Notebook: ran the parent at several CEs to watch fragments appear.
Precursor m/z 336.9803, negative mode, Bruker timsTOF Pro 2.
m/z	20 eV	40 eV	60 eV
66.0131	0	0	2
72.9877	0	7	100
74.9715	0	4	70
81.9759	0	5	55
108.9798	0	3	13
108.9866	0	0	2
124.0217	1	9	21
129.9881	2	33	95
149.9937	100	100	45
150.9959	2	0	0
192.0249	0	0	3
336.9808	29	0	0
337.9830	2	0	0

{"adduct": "[M-H]-", "fragments": "149.9937 C3H2F2N3S-; 129.9881 C3HFN3S-; 124.0217 C6H6NS-", "formula": "C10H9ClF2N4OS2", "smiles": "n1nc(C(F)F)sc1NC(=O)NC(C)c1ccc(Cl)s1"}
